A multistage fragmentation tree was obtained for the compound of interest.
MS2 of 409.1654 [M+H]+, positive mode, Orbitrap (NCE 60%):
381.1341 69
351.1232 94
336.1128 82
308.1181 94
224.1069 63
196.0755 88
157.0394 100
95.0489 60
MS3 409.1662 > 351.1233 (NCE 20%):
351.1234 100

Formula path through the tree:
C25H21N4O2+ -(C3H6O)-> C22H15N4O+
FORMULA	C25H20N4O2
SMILES	CCOc1ccc(-n2nc3c(=O)[nH]nc(-c4ccccc4)c3c2-c2ccccc2)cc1
